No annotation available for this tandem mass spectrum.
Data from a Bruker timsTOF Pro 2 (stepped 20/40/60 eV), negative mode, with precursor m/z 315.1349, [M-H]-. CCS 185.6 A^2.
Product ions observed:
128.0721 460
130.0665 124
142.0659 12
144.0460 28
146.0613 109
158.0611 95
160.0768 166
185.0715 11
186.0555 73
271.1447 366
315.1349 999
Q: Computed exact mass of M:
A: 316.1423
Q: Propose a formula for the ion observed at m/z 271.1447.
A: C16H19N2O2-
Q: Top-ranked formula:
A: C17H20N2O4
Q: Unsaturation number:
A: 9
Q: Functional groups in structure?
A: carboxylic acid; amide; lactam; benzene ring; piperidine
Q: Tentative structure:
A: O=C(O)C1CCCN(C(=O)CN2C(=O)CCc3ccccc32)C1
